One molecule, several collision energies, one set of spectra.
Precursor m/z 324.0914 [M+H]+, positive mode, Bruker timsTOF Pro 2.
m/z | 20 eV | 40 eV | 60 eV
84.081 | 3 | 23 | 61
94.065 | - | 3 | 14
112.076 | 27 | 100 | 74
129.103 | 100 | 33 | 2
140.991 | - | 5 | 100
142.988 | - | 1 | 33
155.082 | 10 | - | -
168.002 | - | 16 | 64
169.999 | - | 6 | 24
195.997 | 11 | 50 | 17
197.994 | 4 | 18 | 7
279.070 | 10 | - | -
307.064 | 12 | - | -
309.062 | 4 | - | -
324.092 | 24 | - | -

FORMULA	C15H15ClFN3O2
SMILES	NC(=O)C1CCN(C(=O)c2[nH]c3ccc(F)cc3c2Cl)CC1
